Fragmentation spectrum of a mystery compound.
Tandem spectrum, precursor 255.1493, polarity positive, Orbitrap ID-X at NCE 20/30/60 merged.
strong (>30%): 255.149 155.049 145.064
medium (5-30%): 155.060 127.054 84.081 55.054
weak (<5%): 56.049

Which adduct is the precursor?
[M+H]+
Suggest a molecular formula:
C16H18N2O
Give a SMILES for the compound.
O=C(NC1CCNCC1)c1ccc2ccccc2c1
